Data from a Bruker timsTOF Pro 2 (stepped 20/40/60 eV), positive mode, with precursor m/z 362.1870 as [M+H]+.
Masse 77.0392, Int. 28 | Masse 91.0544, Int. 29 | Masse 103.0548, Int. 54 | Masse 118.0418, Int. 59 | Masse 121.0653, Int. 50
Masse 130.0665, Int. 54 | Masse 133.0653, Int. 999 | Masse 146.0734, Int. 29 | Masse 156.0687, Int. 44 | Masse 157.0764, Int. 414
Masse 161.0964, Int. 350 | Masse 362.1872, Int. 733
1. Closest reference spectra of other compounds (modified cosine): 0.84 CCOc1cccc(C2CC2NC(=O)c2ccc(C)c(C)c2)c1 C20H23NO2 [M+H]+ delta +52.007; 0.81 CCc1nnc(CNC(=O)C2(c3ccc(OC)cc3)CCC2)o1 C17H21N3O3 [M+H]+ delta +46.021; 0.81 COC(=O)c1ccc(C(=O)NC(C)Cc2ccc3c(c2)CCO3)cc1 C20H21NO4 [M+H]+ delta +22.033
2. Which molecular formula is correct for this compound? C22H23N3O2
3. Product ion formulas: 161.0964 C11H13O+; 157.0764 C10H9N2+; 133.0653 C9H9O+; 130.0665 C9H8N+; 103.0548 C8H7+
4. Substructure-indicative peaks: 77.0392 = phenyl
5. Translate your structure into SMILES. COc1ccc(C2(C(=O)NCc3nccn3-c3ccccc3)CCC2)cc1
